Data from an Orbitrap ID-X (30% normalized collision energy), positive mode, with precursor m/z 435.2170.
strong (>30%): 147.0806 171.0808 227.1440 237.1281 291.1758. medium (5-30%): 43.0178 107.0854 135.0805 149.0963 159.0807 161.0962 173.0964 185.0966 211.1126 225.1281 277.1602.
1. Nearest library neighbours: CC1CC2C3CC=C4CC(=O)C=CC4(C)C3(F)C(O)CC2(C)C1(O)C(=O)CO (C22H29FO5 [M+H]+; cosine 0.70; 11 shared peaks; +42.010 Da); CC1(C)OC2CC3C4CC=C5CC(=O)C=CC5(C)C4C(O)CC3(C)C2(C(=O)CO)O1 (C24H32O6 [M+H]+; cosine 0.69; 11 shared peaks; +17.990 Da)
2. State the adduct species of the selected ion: [M+H]+
3. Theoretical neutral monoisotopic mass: 434.2105
4. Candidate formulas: C27H30O5 (+0.9 ppm), C24H31FO6 (-1.7 ppm), C17H37ClFN2O5P (-3.5 ppm); 76 CHNOPSFCl formulas within 5 ppm
5. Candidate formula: C24H31FO6
6. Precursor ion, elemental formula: C24H32FO6+
7. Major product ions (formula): 291.1758 C18H24FO2+, 237.1281 C14H18FO2+, 227.1440 C13H20FO2+, 171.0808 C12H11O+, 147.0806 C10H11O+
8. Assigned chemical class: Pregnane steroids
9. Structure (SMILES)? CC(=O)OCC(=O)C1(O)C(C)CC2C3CCC4=CC(=O)C=CC4(C)C3(F)C(O)CC21C
10. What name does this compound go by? Dexamethasone acetate
